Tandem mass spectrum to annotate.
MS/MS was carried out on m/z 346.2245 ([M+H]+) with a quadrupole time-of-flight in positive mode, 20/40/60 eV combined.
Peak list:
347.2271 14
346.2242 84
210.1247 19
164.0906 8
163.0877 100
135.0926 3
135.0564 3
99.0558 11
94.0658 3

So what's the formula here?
C18H27N5O2
What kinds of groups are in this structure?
amide; urea; piperidine; pyrazole
Structure, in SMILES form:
Cn1nc2c(c1C(=O)N1CCC(CN3CCNC3=O)CC1)CCCC2
